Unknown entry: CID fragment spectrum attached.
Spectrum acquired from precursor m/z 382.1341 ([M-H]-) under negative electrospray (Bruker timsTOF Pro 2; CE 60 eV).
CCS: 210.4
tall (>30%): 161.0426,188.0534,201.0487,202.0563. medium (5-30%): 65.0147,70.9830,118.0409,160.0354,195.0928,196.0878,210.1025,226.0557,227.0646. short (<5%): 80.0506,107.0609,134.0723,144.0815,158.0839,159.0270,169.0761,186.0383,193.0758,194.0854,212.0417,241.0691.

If [M-H]- is correct, the neutral compound is 382.1341 + 1.0073 = 383.1414 Da.
Formula: C19H21N5O2S, -0.6 ppm, RDBE 12 (one of 100 candidates at 10 ppm).
Key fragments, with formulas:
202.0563 C11H10N2S-, loss of C8H10N3O2
201.0487 C11H9N2S-, loss of C8H11N3O2
188.0534 C11H10NS-, loss of C8H10N4O2
134.0723 C7H8N3-, loss of C12H12N2O2S
118.0409 C6H4N3-, loss of C13H16N2O2S
107.0609 C6H7N2-, loss of C13H13N3O2S
65.0147 C3HN2-, loss of C16H19N3O2S
Interpreted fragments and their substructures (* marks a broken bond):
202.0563 *Nc1nc(-c2ccc(C)c(C)c2)cs1
201.0487 *Nc1nc(-c2ccc(C)c(C)c2)cs1
188.0534 *c1nc(-c2ccc(C)c(C)c2)cs1
The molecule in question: N-[4-(3,4-dimethylphenyl)-1,3-thiazol-2-yl]-1-[(3-methyloxetan-3-yl)methyl]-1H-1,2,3-triazole-4-carboxamide (C19H21N5O2S), SMILES Cc1ccc(-c2csc(NC(=O)c3cn(CC4(C)COC4)nn3)n2)cc1C.
